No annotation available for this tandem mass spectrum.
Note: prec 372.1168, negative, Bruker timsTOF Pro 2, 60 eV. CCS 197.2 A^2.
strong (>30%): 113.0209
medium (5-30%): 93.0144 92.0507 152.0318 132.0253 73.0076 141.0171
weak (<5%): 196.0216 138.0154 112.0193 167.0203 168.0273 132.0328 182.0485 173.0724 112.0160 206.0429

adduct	[M-H]-
formula	C19H17F2N3O3
smiles	c1ccccc1N1CCC(NC(=O)CNC(=O)c2ccc(F)c(F)c2)C1=O
